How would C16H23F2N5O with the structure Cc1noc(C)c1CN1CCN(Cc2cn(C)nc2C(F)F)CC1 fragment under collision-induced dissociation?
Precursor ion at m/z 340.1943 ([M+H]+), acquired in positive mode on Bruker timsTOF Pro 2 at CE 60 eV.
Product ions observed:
145.058 -> I=999 "C6H7F2N2+"
95.061 -> I=160
68.050 -> I=115 "C4H6N+"
104.031 -> I=32
110.061 -> I=24 "C6H8NO+"
Collision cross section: 182.8
